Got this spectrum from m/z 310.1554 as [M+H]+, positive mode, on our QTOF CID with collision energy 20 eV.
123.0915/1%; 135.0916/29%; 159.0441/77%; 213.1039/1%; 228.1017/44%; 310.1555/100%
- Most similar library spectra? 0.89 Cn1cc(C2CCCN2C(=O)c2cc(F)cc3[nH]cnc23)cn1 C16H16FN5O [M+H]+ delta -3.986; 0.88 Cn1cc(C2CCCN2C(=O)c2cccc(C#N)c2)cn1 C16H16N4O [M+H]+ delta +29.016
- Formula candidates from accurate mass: C9H21FN7O2P (+0.9 ppm), C18H19N3O2 (+1.3 ppm), C16H24NO3P (-4.1 ppm), C11H24FN5S2 (+7.8 ppm), C14H15N9 (+10.0 ppm); 27 CHNOPSFCl formulas within 10 ppm
- Composition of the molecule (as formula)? C18H19N3O2
- Which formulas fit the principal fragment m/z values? 228.1017 C14H14NO2+; 159.0441 C10H7O2+; 135.0916 C8H11N2+
- What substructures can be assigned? amide; benzene ring; pyrrolidine; furan; pyrazole
- Any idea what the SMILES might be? Cc1ccc2oc(C(=O)N3CCCC3c3cnn(C)c3)cc2c1
